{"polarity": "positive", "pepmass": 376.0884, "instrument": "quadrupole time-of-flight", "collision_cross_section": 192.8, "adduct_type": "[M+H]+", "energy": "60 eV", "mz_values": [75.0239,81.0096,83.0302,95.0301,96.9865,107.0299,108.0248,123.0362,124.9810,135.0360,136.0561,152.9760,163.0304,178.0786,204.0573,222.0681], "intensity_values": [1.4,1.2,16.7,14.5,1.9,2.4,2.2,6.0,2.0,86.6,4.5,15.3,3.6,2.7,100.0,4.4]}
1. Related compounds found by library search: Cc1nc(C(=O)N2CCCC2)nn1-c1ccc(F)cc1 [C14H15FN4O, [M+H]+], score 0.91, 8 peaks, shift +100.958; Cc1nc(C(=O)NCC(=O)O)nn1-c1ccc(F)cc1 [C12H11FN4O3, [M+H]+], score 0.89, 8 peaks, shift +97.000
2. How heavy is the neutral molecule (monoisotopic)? 375.0801
3. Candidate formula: C16H14FN5O3S
4. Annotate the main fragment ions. 204.0573 C10H7FN3O+, 95.0301 C6H4F+
5. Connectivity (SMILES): CCOC(=O)c1csc(NC(=O)c2nc(C)n(-c3ccc(F)cc3)n2)n1
6. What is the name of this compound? ethyl 2-[1-(4-fluorophenyl)-5-methyl-1H-1,2,4-triazole-3-amido]-1,3-thiazole-4-carboxylate
